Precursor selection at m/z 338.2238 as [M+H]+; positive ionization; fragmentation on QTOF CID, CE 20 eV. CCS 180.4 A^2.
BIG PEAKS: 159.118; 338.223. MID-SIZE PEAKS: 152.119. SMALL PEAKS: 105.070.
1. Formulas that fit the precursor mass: C19H32NO2P (-1.6 ppm), C21H27N3O (+3.3 ppm), C15H29F2N3O3 (-3.5 ppm), C14H24FN9 (+7.9 ppm), C15H32ClN3O3 (+9.8 ppm); 16 CHNOPSFCl formulas within 10 ppm
2. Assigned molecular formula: C21H27N3O
3. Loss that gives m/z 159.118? C9H13N3O
4. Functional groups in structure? amide; benzene ring; piperidine; pyrazole
5. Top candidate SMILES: Cc1cccc(C2(C(=O)N3CCC(c4ccn[nH]4)CC3)CCCC2)c1
